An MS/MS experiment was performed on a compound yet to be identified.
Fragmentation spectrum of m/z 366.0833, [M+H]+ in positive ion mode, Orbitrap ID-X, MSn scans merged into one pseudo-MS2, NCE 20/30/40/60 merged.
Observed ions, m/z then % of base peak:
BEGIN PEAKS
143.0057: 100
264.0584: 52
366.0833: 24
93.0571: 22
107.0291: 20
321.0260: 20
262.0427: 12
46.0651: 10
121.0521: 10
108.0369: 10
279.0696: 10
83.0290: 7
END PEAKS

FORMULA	C17H17ClFN3OS
SMILES	CCNC(=S)NN=Cc1cccc(OCc2c(F)cccc2Cl)c1
